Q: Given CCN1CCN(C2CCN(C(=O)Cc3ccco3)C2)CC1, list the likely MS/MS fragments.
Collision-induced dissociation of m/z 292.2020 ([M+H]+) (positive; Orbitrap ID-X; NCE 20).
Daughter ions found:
peak	mass	Abund
1	292.202	100
2	184.181	5
3	178.086	16
4	115.123	7
5	70.065	8
